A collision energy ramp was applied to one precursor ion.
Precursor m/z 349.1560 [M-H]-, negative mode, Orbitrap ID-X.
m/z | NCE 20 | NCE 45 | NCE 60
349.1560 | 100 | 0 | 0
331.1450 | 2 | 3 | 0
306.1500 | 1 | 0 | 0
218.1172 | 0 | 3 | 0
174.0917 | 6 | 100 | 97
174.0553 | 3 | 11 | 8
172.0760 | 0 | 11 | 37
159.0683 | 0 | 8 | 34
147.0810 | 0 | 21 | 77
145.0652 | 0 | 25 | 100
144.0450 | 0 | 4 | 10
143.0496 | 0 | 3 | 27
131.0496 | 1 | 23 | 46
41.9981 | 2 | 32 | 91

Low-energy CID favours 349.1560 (C21H21N2O3-), whereas high-energy CID favours 145.0652 (C10H9O-).
{"formula": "C21H22N2O3", "smiles": "NC(=O)c1ccccc1CCC(=O)N1Cc2ccc(O)cc2C2(CC2)C1"}
